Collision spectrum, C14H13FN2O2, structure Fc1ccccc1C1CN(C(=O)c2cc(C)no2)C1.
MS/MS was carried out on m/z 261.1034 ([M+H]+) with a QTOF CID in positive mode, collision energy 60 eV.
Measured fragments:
82.030 22; 83.030 51; 89.040 5; 109.046 100; 110.025 4; 115.055 5; 133.045 4
